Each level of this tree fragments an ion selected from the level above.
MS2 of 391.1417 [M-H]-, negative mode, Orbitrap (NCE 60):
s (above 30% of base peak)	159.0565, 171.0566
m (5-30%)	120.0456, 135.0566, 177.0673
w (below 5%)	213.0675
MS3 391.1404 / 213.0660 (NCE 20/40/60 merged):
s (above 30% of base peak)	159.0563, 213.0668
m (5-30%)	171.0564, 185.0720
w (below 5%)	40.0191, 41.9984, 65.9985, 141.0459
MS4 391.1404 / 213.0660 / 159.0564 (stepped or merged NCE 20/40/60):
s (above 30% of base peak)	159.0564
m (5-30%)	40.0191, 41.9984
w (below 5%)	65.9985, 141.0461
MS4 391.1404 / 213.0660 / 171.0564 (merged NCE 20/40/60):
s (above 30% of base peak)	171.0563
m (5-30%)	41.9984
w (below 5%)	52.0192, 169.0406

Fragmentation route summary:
C21H19N4O4-, minus C9H10N2O2 gives C12H9N2O2-, minus C3H2O gives C9H7N2O-
C21H19N4O4-, minus C9H10N2O2 gives C12H9N2O2-, minus C2H2O gives C10H7N2O-
Formula	C21H20N4O4
Smiles	c1cccc2c(=O)nc(CCCC(=O)Nc3ccc4c(c3)OCC(=O)N4C)[nH]c12
